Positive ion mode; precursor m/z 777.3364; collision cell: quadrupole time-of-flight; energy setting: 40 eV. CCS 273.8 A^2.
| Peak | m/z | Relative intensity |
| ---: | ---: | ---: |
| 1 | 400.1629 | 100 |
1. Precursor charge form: [2M+Na]+
2. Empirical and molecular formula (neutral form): C22H23N3O3
3. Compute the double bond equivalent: 13
